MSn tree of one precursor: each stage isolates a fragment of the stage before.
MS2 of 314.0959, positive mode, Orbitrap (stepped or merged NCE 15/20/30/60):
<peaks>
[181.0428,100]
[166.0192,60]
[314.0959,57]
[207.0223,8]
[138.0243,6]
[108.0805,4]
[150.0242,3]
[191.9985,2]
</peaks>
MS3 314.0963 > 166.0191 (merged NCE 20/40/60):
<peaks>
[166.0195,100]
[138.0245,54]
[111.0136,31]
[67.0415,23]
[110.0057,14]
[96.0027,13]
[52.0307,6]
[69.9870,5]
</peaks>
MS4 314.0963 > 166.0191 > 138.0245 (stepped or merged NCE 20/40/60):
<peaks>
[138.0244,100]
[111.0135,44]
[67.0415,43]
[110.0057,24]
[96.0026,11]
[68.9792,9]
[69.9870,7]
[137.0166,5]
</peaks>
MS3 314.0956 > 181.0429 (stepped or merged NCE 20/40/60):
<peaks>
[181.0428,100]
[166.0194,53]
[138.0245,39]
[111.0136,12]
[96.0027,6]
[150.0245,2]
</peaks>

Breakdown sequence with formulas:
C16H16N3O2S+ -(C9H10NO)-> C7H6N2OS+ -(CO)-> C6H6N2S+
C16H16N3O2S+ -(C8H7NO)-> C8H9N2OS+
Anyone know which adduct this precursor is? [M+H]+. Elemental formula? C16H15N3O2S. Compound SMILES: O=C(Nc1cccc(C)c1)Nc1nc2ccc(OC)cc2s1.
